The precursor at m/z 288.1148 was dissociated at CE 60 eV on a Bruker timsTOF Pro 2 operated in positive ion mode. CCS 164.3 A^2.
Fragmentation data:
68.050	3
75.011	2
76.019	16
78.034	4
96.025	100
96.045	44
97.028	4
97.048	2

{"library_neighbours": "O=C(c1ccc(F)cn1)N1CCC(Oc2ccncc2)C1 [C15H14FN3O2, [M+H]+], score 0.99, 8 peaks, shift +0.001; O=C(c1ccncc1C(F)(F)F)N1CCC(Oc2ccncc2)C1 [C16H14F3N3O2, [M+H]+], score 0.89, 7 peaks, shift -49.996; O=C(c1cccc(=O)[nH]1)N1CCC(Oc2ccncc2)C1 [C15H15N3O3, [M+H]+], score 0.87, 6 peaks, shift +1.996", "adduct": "[M+H]+", "formula": "C15H14FN3O2", "precursor_ion": "C15H15FN3O2+", "rdbe": "10", "smiles": "O=C(c1ccc(F)cn1)N1CCC(Oc2cccnc2)C1", "name": "5-fluoro-2-[3-(pyridin-3-yloxy)pyrrolidine-1-carbonyl]pyridine"}
